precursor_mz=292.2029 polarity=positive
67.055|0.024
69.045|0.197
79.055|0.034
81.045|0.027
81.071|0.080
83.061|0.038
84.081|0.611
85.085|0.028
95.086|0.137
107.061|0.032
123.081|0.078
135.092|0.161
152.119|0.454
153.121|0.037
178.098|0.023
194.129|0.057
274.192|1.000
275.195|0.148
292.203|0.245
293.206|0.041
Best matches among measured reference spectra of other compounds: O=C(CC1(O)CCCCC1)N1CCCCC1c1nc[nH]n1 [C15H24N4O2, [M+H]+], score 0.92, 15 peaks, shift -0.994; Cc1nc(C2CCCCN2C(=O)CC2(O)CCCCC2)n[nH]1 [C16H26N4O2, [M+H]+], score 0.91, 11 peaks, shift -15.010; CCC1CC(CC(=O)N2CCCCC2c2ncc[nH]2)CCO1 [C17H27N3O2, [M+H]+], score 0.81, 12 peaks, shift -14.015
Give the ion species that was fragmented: [M+H]+
Based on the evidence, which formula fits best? C16H25N3O2
Diagnostic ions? 84.081 = tetrahydropyridinium (piperidine type)
Functional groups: amide, alcohol, piperidine, imidazole
Elucidated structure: O=C(CC1(O)CCCCC1)N1CCCCC1c1ncc[nH]1
Which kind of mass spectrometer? Bruker timsTOF Pro 2
CE: 20/40/60 eV combined
Collision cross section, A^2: 169.9
